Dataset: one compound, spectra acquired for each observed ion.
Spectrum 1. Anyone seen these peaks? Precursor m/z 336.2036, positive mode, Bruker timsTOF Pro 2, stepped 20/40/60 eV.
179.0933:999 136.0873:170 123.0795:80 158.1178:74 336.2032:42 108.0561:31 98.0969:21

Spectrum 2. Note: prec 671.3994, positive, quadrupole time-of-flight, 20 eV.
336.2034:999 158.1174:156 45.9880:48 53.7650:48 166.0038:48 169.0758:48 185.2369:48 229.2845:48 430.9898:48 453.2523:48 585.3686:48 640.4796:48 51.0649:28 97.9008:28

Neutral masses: 335.1963 from 336.2036 as [M+H]+; 335.1961 from 671.3994 as [2M+H]+.
1. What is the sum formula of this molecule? C16H25N5O3
2. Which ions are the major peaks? from the [2M+H]+ precursor, 336.2034 C16H26N5O3+, 158.1174 C8H16NO2+
3. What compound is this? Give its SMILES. COC(=O)C1(C)CN(C(=O)NCCc2nnc3n2CCC3)CC1C
